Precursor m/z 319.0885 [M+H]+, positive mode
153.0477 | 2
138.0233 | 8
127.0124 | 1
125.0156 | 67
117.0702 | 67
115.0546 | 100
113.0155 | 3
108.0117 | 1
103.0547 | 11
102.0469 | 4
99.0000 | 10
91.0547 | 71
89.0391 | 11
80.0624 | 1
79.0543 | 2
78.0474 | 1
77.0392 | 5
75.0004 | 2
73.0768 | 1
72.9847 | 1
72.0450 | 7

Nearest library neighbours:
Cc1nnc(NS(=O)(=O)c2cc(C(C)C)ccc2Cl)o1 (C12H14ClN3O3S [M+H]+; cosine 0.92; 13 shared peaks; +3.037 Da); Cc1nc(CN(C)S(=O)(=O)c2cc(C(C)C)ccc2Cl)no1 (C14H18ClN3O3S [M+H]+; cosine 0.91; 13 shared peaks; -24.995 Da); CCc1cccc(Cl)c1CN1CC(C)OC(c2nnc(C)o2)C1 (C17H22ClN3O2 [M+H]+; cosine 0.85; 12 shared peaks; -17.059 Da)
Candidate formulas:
C13H19ClN2O3S (+2.3 ppm), C12H19N2O4PS (+2.9 ppm), C13H13F3N2O4 (-4.8 ppm), C12H8F2N8O (+7.3 ppm), C9H23N2O4PS2 (-7.7 ppm); 77 CHNOPSFCl formulas within 10 ppm
What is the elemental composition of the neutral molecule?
C13H19ClN2O3S
What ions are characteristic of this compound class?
125.0156 = chlorobenzyl, 91.0547 = benzyl/tropylium, 77.0392 = phenyl
RDBE:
5
Structural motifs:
amide, sulfonamide, benzene ring, aryl chloride
What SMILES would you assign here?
S(=O)(=O)(NCC(=O)N(C)C)c1cc(C(C)C)ccc1Cl
Name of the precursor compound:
2-[2-chloro-5-(propan-2-yl)benzenesulfonamido]-N,N-dimethylacetamide
Which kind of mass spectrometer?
Bruker timsTOF Pro 2
CE:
60 eV
Collision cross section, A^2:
174.7
